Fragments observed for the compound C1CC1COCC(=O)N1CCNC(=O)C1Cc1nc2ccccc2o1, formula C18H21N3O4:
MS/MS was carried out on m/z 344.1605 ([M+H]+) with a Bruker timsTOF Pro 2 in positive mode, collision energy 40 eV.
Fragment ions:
- strong [30-100%]: 134.0604 [C8H8NO+], 172.0401 [C10H6NO2+]
- medium [5-30%]: 99.0559 [C4H7N2O+], 102.0556 [C4H8NO2+], 144.0450 [C9H6NO+], 146.0609 [C9H8NO+], 188.1079
- weak [0-5%]: 171.0553 [C10H7N2O+], 198.0923, 214.0976 [C12H12N3O+], 215.0818 [C12H11N2O2+], 226.0867
